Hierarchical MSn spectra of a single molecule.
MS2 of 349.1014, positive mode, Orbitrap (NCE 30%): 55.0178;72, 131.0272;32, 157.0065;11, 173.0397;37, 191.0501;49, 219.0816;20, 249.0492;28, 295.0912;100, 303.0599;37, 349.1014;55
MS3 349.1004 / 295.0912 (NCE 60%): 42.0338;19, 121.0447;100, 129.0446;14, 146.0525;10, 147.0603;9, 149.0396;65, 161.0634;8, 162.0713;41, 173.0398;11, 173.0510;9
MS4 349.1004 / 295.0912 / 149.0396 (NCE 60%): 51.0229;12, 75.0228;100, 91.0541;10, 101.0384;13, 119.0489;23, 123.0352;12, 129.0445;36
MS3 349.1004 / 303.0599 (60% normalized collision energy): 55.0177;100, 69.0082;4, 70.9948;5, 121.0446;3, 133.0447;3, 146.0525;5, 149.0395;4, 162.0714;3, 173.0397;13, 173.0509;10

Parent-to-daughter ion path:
C17H18FN2O3S+, minus C3H2O gives C14H16FN2O2S+, minus C5H10N2OS gives C9H6FO+
C17H18FN2O3S+, minus C2H6O gives C15H12FN2O2S+
ADDUCT	[M+H]+
FORMULA	C17H17FN2O3S
SMILES	C1(c2cccc(F)c2)C(C(=O)OCC)=C(C)N=C2SCCC(=O)N21
